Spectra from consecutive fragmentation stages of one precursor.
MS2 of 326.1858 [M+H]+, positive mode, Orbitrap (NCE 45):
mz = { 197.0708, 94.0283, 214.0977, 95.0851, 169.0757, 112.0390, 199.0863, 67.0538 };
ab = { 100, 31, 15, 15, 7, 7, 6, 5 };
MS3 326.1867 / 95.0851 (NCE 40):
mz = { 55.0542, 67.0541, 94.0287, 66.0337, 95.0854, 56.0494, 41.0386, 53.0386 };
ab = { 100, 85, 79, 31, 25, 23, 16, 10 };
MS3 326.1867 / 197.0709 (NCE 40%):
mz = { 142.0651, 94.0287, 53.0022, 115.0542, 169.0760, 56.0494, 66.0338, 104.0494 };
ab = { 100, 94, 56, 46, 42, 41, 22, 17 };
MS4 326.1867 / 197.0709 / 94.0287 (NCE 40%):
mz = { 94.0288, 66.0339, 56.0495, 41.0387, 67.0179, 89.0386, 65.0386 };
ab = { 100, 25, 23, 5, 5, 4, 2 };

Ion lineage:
C19H24N3O2+, minus C12H13N3O2 gives C7H11+
C19H24N3O2+, minus C7H15NO gives C12H9N2O+
Proposed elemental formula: C19H23N3O2
Inferred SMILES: Cc1nc(-c2ccccc2)ncc1C(=O)NC1CCC(CO)CC1
